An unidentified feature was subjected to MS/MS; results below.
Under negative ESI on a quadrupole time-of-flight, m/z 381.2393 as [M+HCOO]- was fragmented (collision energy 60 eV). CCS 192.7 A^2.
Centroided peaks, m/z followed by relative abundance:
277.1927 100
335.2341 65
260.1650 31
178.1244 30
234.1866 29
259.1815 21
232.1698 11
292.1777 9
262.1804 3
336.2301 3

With [M+HCOO]- as the ion type, we get M = 381.2393 - 44.9982 = 336.2411.
For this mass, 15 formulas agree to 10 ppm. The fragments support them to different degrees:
C19H32N2O3 -0.6 ppm, 100%
C12H29FN8O2 +4.0 ppm, 100%
C15H28N8O +7.4 ppm, 100%
C17H29FN6 -8.0 ppm, 100%
C19H32N2O3 and C15H28N8O explain the fragments about equally well. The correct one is C19H32N2O3 (-0.6 ppm, RDBE 5).
Explaining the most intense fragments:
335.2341 C19H31N2O3-, loss of formic acid from the adduct (CH2O2)
292.1777 C16H24N2O3-, loss of C4H9O2
277.1927 C16H25N2O2-, loss of C4H8O3
260.1650 C16H22NO2-, loss of C4H11NO3
259.1815 C16H23N2O-, loss of C4H10O4
234.1866 C15H24NO-, loss of C5H9NO4
232.1698 C15H22NO-, loss of C5H11NO4
178.1244 C11H16NO-, loss of C9H17NO4
Correct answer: CC(C)C(NC(=O)C12CC3CC(CC(C3)C1)C2)C(=O)NCCCO with formula C19H32N2O3
